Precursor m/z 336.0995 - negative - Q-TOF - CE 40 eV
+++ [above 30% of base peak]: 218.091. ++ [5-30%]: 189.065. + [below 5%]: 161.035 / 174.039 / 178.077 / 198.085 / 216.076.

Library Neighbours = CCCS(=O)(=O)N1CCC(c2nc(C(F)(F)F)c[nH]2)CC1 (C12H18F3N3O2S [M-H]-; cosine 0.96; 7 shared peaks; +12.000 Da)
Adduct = [M-H]-
Candidate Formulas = C11H21ClN5O3P (-0.8 ppm), C13H18F3N3O2S (-1.2 ppm), C8H19ClF3N7S (+1.3 ppm), C10H19N5O6S (+3.5 ppm), C18H16ClN5 (-7.9 ppm); 68 CHNOPSFCl formulas within 10 ppm
Formula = C13H18F3N3O2S
Precursor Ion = C13H17F3N3O2S-
Smiles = C=CCCS(=O)(=O)N1CCC(c2ncc(C(F)(F)F)[nH]2)CC1
